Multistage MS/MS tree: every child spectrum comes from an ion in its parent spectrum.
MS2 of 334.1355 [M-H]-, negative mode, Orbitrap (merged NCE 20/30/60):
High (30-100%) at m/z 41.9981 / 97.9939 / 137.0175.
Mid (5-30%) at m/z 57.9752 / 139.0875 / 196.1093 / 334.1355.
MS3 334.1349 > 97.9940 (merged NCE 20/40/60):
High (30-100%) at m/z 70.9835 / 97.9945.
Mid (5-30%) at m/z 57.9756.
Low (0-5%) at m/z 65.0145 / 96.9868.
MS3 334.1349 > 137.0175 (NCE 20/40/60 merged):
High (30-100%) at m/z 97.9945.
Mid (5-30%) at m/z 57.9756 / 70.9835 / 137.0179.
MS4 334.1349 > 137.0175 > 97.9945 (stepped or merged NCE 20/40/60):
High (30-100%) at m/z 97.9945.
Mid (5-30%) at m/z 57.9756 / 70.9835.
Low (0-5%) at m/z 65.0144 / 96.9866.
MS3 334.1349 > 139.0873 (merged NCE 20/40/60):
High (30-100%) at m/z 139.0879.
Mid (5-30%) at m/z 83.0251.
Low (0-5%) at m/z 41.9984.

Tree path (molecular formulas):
C15H20N5O2S- -(C9H15N3O2)-> C6H5N2S- -(C3H3)-> C3H2N2S-
C15H20N5O2S- -(C8H9N3OS)-> C7H11N2O-
Molecular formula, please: C15H21N5O2S. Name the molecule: 3-methyl-N-{1-[(methylcarbamoyl)methyl]piperidin-4-yl}imidazo[2,1-b][1,3]thiazole-2-carboxamide. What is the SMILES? CNC(=O)CN1CCC(NC(=O)c2sc3nccn3c2C)CC1.
